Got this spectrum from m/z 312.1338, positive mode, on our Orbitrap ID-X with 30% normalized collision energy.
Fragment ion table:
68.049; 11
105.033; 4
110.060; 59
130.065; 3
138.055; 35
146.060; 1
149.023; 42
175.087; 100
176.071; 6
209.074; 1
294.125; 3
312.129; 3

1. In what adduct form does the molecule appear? [M+H]+
2. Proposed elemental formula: C17H17N3O3
3. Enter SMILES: Cc1noc(C)c1CC(=O)NCc1cc(-c2ccccc2)on1
